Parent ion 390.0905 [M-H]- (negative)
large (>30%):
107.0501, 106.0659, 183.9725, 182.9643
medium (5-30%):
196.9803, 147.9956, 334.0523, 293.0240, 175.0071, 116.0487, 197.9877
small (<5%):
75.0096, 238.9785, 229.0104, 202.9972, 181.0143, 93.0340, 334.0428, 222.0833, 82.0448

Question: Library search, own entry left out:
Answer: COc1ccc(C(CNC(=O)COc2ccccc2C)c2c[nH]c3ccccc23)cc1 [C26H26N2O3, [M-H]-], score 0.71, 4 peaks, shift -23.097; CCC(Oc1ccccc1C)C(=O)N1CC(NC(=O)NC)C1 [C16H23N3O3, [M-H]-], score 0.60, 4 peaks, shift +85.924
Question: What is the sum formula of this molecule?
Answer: C18H19Cl2N5O
Question: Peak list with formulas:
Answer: 183.9725 C8H4Cl2N-; 107.0501 C7H7O-; 106.0659 C7H8N-
Question: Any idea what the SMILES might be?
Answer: Cn1cnnc1CC1CCN(C(=O)c2[nH]c3ccc(Cl)cc3c2Cl)CC1
Question: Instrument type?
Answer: Bruker timsTOF Pro 2
Question: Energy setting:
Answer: 60 eV
Question: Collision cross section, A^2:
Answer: 201.4
